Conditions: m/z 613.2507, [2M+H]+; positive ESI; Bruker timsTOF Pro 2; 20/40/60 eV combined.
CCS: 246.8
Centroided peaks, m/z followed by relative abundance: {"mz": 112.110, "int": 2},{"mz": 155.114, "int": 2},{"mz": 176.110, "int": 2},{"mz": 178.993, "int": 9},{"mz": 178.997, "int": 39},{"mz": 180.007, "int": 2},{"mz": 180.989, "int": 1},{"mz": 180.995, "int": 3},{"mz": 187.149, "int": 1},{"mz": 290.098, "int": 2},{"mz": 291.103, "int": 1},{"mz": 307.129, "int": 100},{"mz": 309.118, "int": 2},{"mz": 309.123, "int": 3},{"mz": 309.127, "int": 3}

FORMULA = C16H19FN2OS
GROUPS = amide; primary amine; benzene ring; piperidine; thiophene; aryl fluoride
SMILES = NCCC1CCN(C(=O)c2cc3ccc(F)cc3s2)CC1
